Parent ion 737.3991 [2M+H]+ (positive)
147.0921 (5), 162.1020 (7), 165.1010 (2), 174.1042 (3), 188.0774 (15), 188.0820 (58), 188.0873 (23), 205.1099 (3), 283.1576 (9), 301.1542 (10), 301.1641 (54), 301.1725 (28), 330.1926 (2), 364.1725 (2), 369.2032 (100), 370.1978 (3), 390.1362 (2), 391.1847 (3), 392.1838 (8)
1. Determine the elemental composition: C19H24N6O2
2. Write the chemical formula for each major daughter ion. 369.2032 C19H25N6O2+, 188.0820 C10H10N3O+, 162.1020 C9H12N3+
3. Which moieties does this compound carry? amide; alcohol; benzene ring; imidazole
4. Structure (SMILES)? CN(C)c1nc2cc(C(=O)NC3CC(Cn4ccnc4)CC3O)ccc2[nH]1
5. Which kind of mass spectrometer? Bruker timsTOF Pro 2
6. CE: 60 eV
7. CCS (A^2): 264.7
